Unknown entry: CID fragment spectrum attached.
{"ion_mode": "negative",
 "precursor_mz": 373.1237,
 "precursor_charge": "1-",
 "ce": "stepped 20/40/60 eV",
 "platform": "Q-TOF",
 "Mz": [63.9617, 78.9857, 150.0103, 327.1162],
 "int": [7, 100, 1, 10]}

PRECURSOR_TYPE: [M+HCOO]-. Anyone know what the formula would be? C15H21FN2O3S. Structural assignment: CS(=O)(=O)Cc1ccc(NCC(=O)N2CCCCC2)cc1F.
